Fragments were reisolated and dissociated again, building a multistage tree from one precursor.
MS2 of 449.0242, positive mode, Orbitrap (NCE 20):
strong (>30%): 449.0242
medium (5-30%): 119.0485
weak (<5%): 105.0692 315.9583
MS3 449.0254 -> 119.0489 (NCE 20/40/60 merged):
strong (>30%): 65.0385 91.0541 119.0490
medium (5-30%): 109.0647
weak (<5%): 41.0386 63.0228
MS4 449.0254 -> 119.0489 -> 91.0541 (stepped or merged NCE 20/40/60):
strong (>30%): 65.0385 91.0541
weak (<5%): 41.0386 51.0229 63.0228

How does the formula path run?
C20H18IO4+ -(C12H11IO3)-> C8H7O+ -(CO)-> C7H7+
- Adduct: [M+H]+
- Formula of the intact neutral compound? C20H17IO4
- What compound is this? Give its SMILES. Cc1ccc(C(=O)COc2ccc3c(C)c(C)c(=O)oc3c2I)cc1
- Proposed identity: 8-iodo-3,4-dimethyl-7-[2-(4-methylphenyl)-2-oxoethoxy]-2H-chromen-2-one
